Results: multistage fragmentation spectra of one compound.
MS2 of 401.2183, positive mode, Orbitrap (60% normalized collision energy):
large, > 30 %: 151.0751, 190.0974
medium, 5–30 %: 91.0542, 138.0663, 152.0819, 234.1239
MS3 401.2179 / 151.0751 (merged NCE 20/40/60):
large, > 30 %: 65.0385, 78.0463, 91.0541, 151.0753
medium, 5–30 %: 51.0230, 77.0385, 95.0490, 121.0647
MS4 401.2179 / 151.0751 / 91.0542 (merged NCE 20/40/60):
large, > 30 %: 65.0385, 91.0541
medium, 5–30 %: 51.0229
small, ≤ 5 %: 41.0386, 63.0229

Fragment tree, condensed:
C21H29N4O4+, minus C12H18N4O2 gives C9H11O2+, minus C2H4O2 gives C7H7+
Q: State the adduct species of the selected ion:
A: [M+H]+
Q: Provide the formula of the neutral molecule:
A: C21H28N4O4
Q: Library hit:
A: N-[(3,5-DIMETHOXYPHENYL)METHYL]-2-[1-(2-METHOXYPYRIMIDIN-4-YL)PIPERIDIN-4-YL]ACETAMIDE
Q: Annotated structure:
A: COc1cc(CNC(=O)CC2CCN(c3ccnc(OC)n3)CC2)cc(OC)c1
